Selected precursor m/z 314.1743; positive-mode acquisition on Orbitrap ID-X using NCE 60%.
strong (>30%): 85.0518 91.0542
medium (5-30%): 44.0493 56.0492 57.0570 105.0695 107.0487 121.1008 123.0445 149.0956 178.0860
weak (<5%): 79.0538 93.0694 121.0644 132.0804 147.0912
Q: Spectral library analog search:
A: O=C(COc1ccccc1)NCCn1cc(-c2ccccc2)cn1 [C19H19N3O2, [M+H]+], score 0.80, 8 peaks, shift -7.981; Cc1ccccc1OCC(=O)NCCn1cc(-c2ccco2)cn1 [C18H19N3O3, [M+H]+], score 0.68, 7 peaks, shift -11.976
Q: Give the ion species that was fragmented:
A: [M+H]+
Q: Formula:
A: C19H23NO3
Q: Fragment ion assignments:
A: 107.0487 C7H7O+, 91.0542 C7H7+, 85.0518 C4H7NO+
Q: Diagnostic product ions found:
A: 91.0542 = benzyl/tropylium
Q: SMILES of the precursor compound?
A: c1cccc(OCCNC(=O)COc2ccc(C(C)C)cc2)c1
